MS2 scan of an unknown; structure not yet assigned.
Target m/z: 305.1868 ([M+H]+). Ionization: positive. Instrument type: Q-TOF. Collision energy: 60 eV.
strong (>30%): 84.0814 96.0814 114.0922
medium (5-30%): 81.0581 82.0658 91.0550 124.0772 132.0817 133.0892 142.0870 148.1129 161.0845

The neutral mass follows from [M+H]+ as 305.1868 - 1.0073 = 304.1795 Da.
Filtering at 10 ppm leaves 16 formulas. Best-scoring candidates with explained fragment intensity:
C17H24N2O3 +2.7 ppm, 98%
C11H25N6O2P +6.1 ppm, 97%
C10H21FN8O2 +7.8 ppm, 97%
C12H22F2N6O -9.2 ppm, 93%
Coverage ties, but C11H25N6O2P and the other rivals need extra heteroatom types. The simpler C17H24N2O3 is right (+2.7 ppm; RDBE 7).
What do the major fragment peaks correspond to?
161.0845 C10H11NO+, loss of C7H14NO2
133.0892 C9H11N+, loss of C8H14NO3
132.0817 C9H10N+, loss of C8H15NO3
114.0922 C6H12NO+, loss of C11H13NO2
96.0814 C6H10N+, loss of C11H15NO3
84.0814 C5H10N+, loss of C12H15NO3
82.0658 C5H8N+, loss of C12H17NO3
Best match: C(=O)(CN1CCCC1(C)C(=O)O)Nc1c(C)cc(C)cc1C [C17H24N2O3]
